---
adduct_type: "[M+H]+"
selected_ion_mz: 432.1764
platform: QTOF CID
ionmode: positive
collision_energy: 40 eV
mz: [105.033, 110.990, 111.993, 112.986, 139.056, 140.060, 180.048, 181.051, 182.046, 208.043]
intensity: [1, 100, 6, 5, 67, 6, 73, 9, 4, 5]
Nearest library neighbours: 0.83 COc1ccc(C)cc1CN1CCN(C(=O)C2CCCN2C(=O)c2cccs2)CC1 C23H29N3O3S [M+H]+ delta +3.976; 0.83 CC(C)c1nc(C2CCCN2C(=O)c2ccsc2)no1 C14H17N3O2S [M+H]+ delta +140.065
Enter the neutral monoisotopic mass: 431.1679
Top-ranked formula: C22H26FN3O3S
Key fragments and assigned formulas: 208.043 C10H10NO2S+; 139.056 C8H8FO+; 110.990 C5H3OS+
Top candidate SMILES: COc1ccc(CN2CCN(C(=O)C3CCCN3C(=O)c3cccs3)CC2)cc1F
